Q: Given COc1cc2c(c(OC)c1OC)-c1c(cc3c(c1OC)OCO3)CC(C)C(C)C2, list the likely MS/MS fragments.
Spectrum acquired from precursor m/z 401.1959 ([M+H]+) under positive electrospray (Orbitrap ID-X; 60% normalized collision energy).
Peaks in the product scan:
MAJOR	227.0704; 242.0938; 269.0812; 285.0763
MODERATE	197.0599; 199.0754; 211.0756; 215.0703; 225.0551; 239.0706; 241.0859; 243.0654; 255.0653; 256.0733; 257.0810; 258.0891; 270.0891; 271.0600; 299.0919; 300.1002
